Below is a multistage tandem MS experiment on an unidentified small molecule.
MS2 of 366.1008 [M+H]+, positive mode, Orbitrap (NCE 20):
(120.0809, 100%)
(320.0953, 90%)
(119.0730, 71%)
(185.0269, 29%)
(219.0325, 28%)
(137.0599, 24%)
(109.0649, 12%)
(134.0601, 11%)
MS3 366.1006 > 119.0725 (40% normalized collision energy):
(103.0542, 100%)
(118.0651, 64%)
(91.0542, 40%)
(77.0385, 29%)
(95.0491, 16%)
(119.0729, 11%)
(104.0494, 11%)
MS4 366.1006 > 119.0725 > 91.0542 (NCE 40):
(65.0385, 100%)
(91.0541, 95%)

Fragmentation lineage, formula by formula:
C17H20NO6S+ -(C9H11O6S)-> C8H9N+ -(CH2N)-> C7H7+
{"formula": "C17H19NO6S", "smiles": "COc1ccc(OC)c(S(=O)(=O)NC(Cc2ccccc2)C(=O)O)c1"}
